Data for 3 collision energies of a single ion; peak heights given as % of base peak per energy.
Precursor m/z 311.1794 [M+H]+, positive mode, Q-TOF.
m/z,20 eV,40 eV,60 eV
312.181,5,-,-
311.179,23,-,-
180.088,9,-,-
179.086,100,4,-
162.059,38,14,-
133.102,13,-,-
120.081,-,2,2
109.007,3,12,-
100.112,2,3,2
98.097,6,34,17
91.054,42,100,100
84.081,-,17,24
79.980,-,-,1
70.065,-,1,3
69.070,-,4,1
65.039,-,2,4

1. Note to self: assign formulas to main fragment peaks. 162.059 C6H12NO2S+; 133.102 C10H13+; 98.097 C6H12N+; 91.054 C7H7+; 84.081 C5H10N+
2. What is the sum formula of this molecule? C16H26N2O2S
3. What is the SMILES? CC1CCCN(S(=O)(=O)NC(C)CCc2ccccc2)C1
